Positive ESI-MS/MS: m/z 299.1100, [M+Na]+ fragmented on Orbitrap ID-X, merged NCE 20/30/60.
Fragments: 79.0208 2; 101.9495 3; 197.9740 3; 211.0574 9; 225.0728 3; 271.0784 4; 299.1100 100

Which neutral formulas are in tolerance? C12H20O7 (-0.4 ppm), C11H15F3N4O (+3.6 ppm), C13H24O2S2 (-3.6 ppm), C13H21FO3S (+4.5 ppm), C11H18F2N4S (-4.5 ppm); 11 CHNOPSFCl formulas within 5 ppm. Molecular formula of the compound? C12H20O7. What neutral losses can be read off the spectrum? C2H4 (ethylene) to 271.0784. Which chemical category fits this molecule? Tricarboxylic acids and derivatives. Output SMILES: CCOC(=O)CC(O)(CC(=O)OCC)C(=O)OCC. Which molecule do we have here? Triethyl.
